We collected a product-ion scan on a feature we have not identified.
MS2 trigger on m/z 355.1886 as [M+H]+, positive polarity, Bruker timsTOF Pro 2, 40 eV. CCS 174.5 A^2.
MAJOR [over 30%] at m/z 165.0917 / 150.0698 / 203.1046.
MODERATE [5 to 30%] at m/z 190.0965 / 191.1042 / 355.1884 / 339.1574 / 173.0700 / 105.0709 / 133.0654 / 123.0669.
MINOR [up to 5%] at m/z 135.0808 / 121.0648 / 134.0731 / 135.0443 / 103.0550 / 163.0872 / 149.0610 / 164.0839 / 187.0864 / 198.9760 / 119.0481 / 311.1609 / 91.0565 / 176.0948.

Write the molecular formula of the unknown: C18H22N6O2. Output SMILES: COc1ccc(CCNc2cc(-n3nc(C)cc3N)ncn2)cc1OC.
